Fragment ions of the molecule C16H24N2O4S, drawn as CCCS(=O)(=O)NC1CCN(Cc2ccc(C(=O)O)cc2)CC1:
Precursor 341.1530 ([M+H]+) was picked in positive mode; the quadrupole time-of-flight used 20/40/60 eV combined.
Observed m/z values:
77.039:5[C6H5+] 107.050:49[C7H7O+] 135.045:84[C8H7O2+] 218.119:59[C13H16NO2+] 323.143:2[C16H23N2O3S+] 341.153:100[C16H25N2O4S+]
CCS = 181.6
